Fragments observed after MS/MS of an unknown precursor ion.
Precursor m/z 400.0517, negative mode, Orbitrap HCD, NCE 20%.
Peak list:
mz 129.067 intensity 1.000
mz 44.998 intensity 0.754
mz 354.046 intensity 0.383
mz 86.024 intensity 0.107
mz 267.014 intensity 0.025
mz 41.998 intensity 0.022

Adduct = [M+HCOO]-
Formula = C14H18BrN3O3
Groups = amide; urea; benzene ring; morpholine; aryl bromide
Smiles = c1cc(C(C)NC(=O)N2CCOC(C(N)=O)C2)ccc1Br
